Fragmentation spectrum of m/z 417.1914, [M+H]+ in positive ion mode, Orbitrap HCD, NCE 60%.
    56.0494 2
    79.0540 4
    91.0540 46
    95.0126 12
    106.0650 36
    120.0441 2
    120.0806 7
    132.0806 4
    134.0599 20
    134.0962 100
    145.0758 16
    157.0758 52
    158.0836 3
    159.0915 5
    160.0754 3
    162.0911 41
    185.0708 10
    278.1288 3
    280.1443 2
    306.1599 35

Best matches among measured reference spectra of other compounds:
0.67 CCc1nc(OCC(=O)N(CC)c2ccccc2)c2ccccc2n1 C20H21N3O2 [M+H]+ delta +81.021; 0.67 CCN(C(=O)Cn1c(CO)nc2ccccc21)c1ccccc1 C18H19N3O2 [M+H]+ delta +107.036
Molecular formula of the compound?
C24H24N4O3
Assign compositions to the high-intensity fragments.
306.1599 C19H20N3O+; 162.0911 C10H12NO+; 157.0758 C10H9N2+; 145.0758 C9H9N2+; 134.0962 C9H12N+; 134.0599 C8H8NO+; 106.0650 C7H8N+; 91.0540 C7H7+
Unsaturation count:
15
What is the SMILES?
CCN(C(=O)Cn1c(C(C)NC(=O)c2ccco2)nc2ccccc21)c1ccccc1
